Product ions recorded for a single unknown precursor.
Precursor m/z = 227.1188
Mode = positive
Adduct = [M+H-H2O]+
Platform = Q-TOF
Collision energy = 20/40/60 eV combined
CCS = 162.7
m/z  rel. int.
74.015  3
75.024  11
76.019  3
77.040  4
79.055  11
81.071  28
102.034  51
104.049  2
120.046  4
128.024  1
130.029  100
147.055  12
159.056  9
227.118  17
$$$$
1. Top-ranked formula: C14H16N2O2
2. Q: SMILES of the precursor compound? N#Cc1cccc(C(=O)NCC2(CO)CCC2)c1
